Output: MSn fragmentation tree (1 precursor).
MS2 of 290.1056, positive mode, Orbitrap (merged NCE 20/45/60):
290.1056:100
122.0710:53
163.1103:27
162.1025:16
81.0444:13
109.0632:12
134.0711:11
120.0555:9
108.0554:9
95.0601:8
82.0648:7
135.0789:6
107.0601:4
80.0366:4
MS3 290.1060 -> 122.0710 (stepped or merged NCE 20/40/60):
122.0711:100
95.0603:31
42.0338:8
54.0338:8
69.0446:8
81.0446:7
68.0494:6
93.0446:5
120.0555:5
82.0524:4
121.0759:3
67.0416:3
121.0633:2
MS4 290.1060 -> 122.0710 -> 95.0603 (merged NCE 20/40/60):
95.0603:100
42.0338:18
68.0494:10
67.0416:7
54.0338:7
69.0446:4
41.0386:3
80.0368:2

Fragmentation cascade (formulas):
C15H17ClN3O+ -(C9H9ClO)-> C6H8N3+ -(CHN)-> C5H7N2+
1. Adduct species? [M+H]+
2. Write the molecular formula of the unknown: C15H16ClN3O
3. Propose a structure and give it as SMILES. Clc1ccccc1OC1CCN(c2cnccn2)CC1
